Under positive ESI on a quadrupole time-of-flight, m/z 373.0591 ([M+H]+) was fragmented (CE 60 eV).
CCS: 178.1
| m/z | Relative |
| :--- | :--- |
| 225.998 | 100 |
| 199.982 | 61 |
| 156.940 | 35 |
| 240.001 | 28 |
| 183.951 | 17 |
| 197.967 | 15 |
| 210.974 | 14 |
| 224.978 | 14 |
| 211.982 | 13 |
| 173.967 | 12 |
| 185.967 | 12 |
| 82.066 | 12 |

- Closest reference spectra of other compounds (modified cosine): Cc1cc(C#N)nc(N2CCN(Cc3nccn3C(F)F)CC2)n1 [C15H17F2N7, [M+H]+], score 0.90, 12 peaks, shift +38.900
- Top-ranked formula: C13H15BrF2N6
- Any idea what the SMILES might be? FC(F)n1ccnc1CN1CCN(c2ncc(Br)cn2)CC1
